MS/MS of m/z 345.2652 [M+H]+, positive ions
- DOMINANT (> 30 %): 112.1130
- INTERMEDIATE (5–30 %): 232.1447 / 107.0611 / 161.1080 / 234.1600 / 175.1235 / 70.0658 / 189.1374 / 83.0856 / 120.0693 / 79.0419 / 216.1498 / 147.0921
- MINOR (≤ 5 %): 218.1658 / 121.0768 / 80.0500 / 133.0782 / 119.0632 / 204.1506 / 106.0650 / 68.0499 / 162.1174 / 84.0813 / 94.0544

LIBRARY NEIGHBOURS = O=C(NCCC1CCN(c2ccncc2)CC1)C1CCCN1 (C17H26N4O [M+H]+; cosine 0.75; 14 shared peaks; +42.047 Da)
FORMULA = C20H32N4O
DIAGNOSTIC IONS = 70.0658 = pyrrolinium (proline/pyrrolidine immonium)
SMILES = CC1(C)CCN(CC(=O)NCCC2CCN(c3ccncc3)CC2)C1
INSTRUMENT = Bruker timsTOF Pro 2
COLLISION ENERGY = 60 eV
CCS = 195.3
